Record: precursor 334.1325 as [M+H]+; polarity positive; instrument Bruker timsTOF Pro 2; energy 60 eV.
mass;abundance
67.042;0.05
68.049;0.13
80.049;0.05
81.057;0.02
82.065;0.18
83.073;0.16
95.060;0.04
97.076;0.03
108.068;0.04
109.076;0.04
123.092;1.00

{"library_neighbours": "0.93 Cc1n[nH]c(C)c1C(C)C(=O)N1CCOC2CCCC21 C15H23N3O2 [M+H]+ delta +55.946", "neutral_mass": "333.1244", "formula": "C17H20ClN3O2", "fragments": "123.092 C7H11N2+, 109.076 C6H9N2+, 95.060 C5H7N2+, 83.073 C5H9N+, 82.065 C5H8N+, 80.049 C5H6N+, 68.049 C4H6N+, 67.042 C4H5N+", "smiles": "Cc1n[nH]c(C)c1C(C)C(=O)N1CC(Oc2ccccc2Cl)C1"}
